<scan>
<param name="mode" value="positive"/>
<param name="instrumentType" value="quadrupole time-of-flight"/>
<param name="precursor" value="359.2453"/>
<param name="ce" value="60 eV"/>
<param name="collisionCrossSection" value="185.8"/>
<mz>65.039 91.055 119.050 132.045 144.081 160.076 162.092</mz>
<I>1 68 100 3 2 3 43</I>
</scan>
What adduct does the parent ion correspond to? [M+H]+. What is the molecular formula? C20H30N4O2. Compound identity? 3-(4-{2-[(dimethylamino)methyl]benzoyl}piperazin-1-yl)azepan-2-one. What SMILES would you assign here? c1cccc(C(=O)N2CCN(C3CCCCNC3=O)CC2)c1CN(C)C.
